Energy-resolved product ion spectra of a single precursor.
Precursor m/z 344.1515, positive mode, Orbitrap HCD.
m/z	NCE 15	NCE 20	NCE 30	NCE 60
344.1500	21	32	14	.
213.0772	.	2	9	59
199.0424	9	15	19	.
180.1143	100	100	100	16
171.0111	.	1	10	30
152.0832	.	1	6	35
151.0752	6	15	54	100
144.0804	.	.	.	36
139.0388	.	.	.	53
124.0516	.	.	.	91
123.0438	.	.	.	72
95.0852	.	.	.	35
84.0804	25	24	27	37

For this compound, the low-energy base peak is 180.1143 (C11H16O2+) and the high-energy base peak is 151.0752 (C9H11O2+).
Ion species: [M+H]+. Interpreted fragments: 199.0424 C9H11O3S+; 180.1143 C11H16O2+; 152.0832 C9H12O2+; 151.0752 C9H11O2+; 84.0804 C5H10N+. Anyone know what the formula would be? C16H25NO5S. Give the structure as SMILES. CCOc1cc(S(=O)(=O)NCC2CCCO2)c(OCC)cc1C.
